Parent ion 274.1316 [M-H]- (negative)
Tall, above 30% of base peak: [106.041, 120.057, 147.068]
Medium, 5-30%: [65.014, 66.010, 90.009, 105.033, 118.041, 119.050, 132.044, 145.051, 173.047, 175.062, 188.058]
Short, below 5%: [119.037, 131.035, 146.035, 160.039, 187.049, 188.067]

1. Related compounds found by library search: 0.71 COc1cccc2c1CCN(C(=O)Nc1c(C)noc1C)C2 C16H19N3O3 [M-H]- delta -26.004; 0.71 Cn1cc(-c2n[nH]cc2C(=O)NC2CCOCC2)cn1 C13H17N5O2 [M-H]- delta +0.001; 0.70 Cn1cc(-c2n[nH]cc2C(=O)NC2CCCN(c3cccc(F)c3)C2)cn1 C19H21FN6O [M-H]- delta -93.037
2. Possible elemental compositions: C8H20F3N5S (-1.0 ppm), C10H18FN5O3 (-1.8 ppm), C13H17N5O2 (+2.4 ppm), C8H17F4N5O (+7.1 ppm); 12 CHNOPSFCl formulas within 10 ppm
3. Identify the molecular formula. C13H17N5O2
4. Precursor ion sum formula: C13H16N5O2-
5. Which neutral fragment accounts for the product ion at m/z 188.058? C5H10O
6. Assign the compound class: Imidazopyrimidines
7. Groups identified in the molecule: imidazole; pyrimidine
8. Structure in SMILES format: Cc1cn2c(nc3c2c(=O)n(CC(C)C)c(=O)n3C)[nH]1
9. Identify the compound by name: 1,7-dimethyl-3-(2-methylpropyl)-1H,2H,3H,4H,8H-imidazo[1,2-g]purine-2,4-dione
10. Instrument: Bruker timsTOF Pro 2
11. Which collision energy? 60 eV
12. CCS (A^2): 164.3
